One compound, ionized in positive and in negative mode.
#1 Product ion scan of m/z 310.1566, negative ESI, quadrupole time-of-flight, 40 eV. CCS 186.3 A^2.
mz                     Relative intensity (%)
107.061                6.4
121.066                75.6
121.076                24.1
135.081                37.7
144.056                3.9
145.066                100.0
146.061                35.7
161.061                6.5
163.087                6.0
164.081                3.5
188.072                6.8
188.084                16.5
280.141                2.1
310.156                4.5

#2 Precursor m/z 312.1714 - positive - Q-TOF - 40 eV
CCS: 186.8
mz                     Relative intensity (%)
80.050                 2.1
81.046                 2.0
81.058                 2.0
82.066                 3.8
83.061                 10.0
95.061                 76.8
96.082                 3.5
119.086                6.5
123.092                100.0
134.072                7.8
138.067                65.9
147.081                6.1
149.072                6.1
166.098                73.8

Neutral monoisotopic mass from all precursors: 311.1639 from 310.1566 as [M-H]-, 311.1641 from 312.1714 as [M+H]+.
Question: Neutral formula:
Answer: C18H21N3O2
Question: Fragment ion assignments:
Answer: from the [M+H]+ precursor, 166.098 C8H12N3O+; 138.067 C6H8N3O+; 123.092 C7H11N2+; 95.061 C5H7N2+; 83.061 C4H7N2+
Question: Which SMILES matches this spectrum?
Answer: Cc1ccc2c(c1C)OCC2NC(=O)c1cc(C2CC2)nn1C
